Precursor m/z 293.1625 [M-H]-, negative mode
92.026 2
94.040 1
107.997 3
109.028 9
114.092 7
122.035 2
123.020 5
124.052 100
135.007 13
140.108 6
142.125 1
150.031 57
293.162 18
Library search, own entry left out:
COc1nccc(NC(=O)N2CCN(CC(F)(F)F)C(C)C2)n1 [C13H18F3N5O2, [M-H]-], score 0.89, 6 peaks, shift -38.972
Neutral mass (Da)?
294.1692
What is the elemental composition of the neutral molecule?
C14H22N4O3
Report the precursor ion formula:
C14H21N4O3-
Formula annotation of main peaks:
150.031 C6H4N3O2-, 140.108 C8H14NO-, 124.052 C5H6N3O-, 114.092 C6H12NO-, 109.028 C6H5O2-
Ring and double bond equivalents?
6
Which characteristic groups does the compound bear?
alcohol, methoxy, urea, pyrimidine
Tentative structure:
COc1nccc(NC(=O)N2CCC(O)CC(C)(C)C2)n1
Instrument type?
Bruker timsTOF Pro 2
CE:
40 eV
Collision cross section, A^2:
173.2
